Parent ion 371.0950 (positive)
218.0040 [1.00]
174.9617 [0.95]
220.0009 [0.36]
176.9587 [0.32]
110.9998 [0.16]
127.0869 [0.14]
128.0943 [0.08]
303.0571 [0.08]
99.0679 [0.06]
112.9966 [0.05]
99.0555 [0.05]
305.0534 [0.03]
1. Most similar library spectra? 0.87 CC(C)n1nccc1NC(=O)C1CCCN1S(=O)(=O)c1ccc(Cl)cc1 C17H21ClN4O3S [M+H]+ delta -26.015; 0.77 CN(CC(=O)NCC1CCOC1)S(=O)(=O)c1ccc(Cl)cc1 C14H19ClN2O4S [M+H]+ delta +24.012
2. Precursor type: [M+H]+
3. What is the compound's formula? C15H19ClN4O3S
4. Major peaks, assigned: 218.0040 C8H9ClNO2S+; 174.9617 C6H4ClO2S+; 128.0943 C6H12N2O+; 127.0869 C6H11N2O+; 110.9998 C6H4Cl+
5. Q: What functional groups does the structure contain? amide; sulfonamide; benzene ring; imidazole; aryl chloride
6. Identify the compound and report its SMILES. CN(CC(=O)NCCCn1ccnc1)S(=O)(=O)c1ccc(Cl)cc1
7. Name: N-[3-(1H-imidazol-1-yl)propyl]-2-(N-methyl-4-chlorobenzenesulfonamido)acetamide
8. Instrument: Bruker timsTOF Pro 2
9. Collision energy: 40 eV
10. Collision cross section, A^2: 180.2
